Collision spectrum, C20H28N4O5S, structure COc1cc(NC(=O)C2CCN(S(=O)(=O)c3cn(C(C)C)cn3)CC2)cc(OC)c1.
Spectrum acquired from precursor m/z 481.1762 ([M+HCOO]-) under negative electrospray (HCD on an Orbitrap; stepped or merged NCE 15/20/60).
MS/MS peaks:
#mass/charge Abund
188.0488 100
435.1707 61
146.0021 29
152.0707 23
173.0379 17
44.9976 15
137.0473 7
77.9649 5
109.0766 5
164.0343 3
